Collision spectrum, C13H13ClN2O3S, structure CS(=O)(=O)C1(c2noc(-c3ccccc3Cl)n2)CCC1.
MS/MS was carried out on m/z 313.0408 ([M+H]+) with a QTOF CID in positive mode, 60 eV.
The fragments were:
major, above 30% of base peak: 111.000 [C6H4Cl+] 138.997
moderate, 5-30%: 75.023 [C6H3+]
minor, below 5%: 74.016 [C6H2+] 138.011
